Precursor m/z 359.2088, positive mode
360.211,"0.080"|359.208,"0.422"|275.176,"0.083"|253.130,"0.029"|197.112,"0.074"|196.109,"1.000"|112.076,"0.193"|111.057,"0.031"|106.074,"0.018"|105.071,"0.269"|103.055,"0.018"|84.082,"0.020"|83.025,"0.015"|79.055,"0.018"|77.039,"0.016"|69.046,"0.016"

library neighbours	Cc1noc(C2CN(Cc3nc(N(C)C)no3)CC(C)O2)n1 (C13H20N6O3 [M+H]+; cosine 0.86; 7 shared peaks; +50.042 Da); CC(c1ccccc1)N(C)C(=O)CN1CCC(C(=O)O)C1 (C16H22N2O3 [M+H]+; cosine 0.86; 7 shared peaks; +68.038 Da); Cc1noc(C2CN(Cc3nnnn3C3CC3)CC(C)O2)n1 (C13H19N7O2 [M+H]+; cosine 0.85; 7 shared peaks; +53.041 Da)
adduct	[M+H]+
formula	C19H26N4O3
fragments	275.176 C16H23N2O2+, 196.109 C9H14N3O2+, 112.076 C6H10NO+, 111.057 C5H7N2O+, 105.071 C8H9+
smiles	Cc1noc(C2CN(CC(=O)N(C)Cc3ccccc3C)CC(C)O2)n1
instrument	Bruker timsTOF Pro 2
collision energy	stepped 20/40/60 eV
ccs	193.2
